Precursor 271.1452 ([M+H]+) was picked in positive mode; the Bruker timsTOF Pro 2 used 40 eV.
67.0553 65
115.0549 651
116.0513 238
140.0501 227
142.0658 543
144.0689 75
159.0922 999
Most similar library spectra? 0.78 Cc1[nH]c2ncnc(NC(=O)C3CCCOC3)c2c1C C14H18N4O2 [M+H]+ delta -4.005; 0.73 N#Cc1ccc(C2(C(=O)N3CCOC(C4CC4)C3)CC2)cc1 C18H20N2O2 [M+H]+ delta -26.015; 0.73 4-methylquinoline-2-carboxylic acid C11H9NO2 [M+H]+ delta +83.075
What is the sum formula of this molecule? C16H18N2O2
Give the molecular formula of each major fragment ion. 159.0922 C10H11N2+; 144.0689 C9H8N2+; 142.0658 C10H8N+; 140.0501 C10H6N+; 116.0513 C8H6N+; 115.0549 C9H7+; 67.0553 C5H7+
How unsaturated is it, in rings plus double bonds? 9
Structure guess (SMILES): N#Cc1cccc(C2(NC(=O)CCC3CCO3)CC2)c1
